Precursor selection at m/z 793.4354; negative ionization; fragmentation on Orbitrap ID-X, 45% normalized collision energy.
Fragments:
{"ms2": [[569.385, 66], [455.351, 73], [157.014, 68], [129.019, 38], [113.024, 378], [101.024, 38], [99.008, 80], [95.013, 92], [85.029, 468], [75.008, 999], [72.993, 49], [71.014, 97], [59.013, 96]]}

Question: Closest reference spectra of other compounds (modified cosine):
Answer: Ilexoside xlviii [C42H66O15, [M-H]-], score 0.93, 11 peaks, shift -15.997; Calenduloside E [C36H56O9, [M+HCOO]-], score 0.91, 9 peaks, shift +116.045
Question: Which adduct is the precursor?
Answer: [M-H]-
Question: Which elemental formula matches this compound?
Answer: C42H66O14
Question: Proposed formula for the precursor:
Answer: C42H65O14-
Question: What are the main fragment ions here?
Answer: 113.024 C5H5O3-, 85.029 C4H5O2-, 75.008 C2H3O3-
Question: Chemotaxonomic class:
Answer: Lipids and lipid-like molecules > Prenol lipids > Terpene glycosides
Question: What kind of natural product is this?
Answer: Terpenoids; Triterpenoids
Question: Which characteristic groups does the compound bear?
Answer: carboxylic acid, ester, alcohol, glycoside
Question: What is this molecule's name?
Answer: Wedelin
Question: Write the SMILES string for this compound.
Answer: CC1(C)CCC2(C(=O)OC3OC(CO)C(O)C(O)C3O)CCC3(C)C(=CCC4C5(C)CCC(OC6OC(C(=O)O)C(O)C(O)C6O)C(C)(C)C5CCC43C)C2C1
